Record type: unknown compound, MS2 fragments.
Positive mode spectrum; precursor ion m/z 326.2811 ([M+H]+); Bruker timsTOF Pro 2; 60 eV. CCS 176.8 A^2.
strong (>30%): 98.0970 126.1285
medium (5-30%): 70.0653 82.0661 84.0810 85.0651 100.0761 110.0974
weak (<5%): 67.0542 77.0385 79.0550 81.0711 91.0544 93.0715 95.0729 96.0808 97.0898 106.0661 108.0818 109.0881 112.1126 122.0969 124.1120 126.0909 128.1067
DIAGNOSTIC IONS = 100.0761 = methylene-morpholinium, 84.0810 = tetrahydropyridinium (piperidine type)
FORMULA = C18H35N3O2
RDBE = 3
GROUPS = alcohol; secondary amine; tertiary amine; piperidine; morpholine
SMILES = CC(NCC1(CO)COCC2(CCC2)N1C)C1CCN(C)CC1
